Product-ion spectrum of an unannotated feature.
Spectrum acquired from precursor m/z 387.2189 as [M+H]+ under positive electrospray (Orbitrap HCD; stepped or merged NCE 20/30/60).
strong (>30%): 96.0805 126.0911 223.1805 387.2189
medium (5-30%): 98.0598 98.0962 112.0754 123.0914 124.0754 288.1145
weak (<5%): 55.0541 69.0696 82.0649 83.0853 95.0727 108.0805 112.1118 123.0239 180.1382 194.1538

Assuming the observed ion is [M+H]+, M is 387.2189 - 1.0073 = 386.2116 Da.
Mass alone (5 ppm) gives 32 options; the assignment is C21H27FN4O2, error -0.5 ppm, RDBE 10.
Assign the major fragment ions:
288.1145 C15H15FN3O2+, loss of C6H13N
223.1805 C13H23N2O+, loss of C8H5FN2O
126.0911 C7H12NO+, loss of C14H16FN3O
124.0754 C7H10NO+, loss of C14H18FN3O
112.0754 C6H10NO+, loss of C15H18FN3O
98.0598 C5H8NO+, loss of C16H20FN3O
96.0805 C6H10N+, loss of C15H18FN3O2
So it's O=C(NC1CCCCC1)C1CCN(Cc2noc(-c3ccc(F)cc3)n2)CC1, which fits C21H27FN4O2.
